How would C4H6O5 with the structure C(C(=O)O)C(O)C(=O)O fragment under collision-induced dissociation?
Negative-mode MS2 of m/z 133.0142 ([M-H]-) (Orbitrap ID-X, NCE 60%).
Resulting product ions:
above 30% of base peak: m/z 41.003 [C2HO-]	43.019 [C2H3O-]	71.013 [C3H3O2-]	72.993 [C2HO3-]
5-30%: m/z 44.998 [CHO2-]	59.013 [C2H3O2-]
